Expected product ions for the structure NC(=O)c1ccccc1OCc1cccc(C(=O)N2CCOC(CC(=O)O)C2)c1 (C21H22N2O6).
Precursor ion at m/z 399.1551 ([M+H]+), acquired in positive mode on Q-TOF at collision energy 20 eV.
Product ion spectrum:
399.1541	4	C21H23N2O6+
263.1192	4	C17H15N2O+
262.1092	100	C14H16NO4+
255.0760	3
255.0666	11
254.0788	11
244.0975	16	C14H14NO3+
212.0841	4	C14H12O2+
202.0873	6	C12H12NO2+
143.0599	6
126.0562	4	C6H8NO2+
119.0476	5
